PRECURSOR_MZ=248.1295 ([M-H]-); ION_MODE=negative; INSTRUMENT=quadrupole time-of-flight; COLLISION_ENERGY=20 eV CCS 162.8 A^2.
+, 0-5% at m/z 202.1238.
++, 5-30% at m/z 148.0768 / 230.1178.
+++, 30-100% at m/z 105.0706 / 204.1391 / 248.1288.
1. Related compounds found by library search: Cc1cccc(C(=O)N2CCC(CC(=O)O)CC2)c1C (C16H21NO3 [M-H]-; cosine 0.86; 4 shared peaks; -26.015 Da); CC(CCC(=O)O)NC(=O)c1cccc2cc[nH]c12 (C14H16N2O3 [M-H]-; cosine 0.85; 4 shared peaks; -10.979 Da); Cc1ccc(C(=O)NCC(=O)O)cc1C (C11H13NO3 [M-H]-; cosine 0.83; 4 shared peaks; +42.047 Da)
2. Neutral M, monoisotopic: 249.1365
3. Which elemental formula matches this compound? C14H19NO3
4. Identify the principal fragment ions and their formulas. 230.1178 C14H16NO2-; 204.1391 C13H18NO-; 202.1238 C13H16NO-; 148.0768 C9H10NO-; 105.0706 C8H9-
5. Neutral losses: H2O (water) to 230.1178, CO2 (carbon dioxide) to 204.1391, CH2O2 (formic acid (or H2O + CO)) to 202.1238
6. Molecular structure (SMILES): Cc1cccc(C)c1C(=O)NCC(C)CC(=O)O
7. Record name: 4-[(2,6-dimethylphenyl)formamido]-3-methylbutanoic acid
